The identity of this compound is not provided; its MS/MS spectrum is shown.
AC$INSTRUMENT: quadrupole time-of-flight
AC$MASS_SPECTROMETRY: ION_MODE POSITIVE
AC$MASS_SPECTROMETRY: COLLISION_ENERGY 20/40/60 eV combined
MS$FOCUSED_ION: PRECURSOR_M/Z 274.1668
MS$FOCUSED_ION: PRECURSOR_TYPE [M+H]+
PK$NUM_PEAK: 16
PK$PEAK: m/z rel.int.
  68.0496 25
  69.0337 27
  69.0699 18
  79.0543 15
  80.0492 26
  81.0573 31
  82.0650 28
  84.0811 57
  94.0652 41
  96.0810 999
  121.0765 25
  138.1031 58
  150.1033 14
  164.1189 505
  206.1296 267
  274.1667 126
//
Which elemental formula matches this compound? C14H19N5O
Translate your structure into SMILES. c1cnn(CC2CCCN2Cc2noc(C3CC3)n2)c1
